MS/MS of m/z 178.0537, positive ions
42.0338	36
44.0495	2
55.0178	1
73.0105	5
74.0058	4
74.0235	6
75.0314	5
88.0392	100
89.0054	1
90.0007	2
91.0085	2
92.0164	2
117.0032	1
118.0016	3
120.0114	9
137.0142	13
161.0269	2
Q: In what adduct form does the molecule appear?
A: [M+H]+
Q: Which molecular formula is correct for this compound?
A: C6H11NO3S
Q: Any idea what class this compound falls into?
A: Amino acids, peptides, and analogues
Q: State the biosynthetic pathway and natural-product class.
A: Amino acids and Peptides; Small peptides; Aminoacids
Q: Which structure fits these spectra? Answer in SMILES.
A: C=CC[S+]([O-])CC(N)C(=O)O
Q: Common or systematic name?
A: Alliin
Q: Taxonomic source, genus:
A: Allium
Q: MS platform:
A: Orbitrap ID-X
Q: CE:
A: NCE 20
